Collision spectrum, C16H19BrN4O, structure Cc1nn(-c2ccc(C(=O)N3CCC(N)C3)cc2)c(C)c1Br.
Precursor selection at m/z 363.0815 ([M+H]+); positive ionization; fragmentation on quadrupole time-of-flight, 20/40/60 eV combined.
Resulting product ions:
tall [>30%]:
276.9980 [C12H10BrN2O+]
medium [5-30%]:
129.0578 [C9H7N+]; 169.0767 [C11H9N2+]; 170.0841 [C11H10N2+]; 207.9762; 249.0031 [C11H10BrN2+]; 363.0821 [C16H20BrN4O+]
short [<5%]:
128.0499 [C9H6N+]; 155.0610 [C10H7N2+]
CCS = 185.2
